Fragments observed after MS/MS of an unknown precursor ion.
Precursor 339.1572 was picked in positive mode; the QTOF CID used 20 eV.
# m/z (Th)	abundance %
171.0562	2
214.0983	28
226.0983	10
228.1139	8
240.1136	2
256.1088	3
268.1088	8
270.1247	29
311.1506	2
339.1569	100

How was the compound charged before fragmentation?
[M+H]+
neutral_monoisotopic_mass:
338.1491
Best-matching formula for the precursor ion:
C17H19N6O2+
Can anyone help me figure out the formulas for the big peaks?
270.1247 C15H16N3O2+, 226.0983 C13H12N3O+, 214.0983 C12H12N3O+
Fragment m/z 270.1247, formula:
C15H16N3O2+
Which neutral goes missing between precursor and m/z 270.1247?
C2H3N3
Which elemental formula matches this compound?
C17H18N6O2
Rings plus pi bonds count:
12
Present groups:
aniline nitrogen; benzene ring; morpholine; pyrimidine
Can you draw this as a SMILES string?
c1(Oc2ccccc2)ccnc(N2CCOC(Cn3ccnn3)C2)n1
